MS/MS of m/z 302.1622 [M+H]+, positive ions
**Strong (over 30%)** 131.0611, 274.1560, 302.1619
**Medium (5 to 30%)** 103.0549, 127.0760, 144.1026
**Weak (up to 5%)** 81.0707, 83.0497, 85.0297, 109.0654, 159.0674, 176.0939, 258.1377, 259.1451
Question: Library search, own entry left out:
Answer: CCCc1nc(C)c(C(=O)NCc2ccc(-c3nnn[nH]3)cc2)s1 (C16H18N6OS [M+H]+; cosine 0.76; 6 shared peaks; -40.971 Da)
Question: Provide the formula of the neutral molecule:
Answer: C15H19N5O2
Question: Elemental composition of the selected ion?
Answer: C15H20N5O2+
Question: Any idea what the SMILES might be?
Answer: N(Cc1ccc(-c2nnn[nH]2)cc1)C(=O)CC1CCCOC1
Question: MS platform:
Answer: Bruker timsTOF Pro 2
Question: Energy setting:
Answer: 20 eV
Question: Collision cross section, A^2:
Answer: 177.4
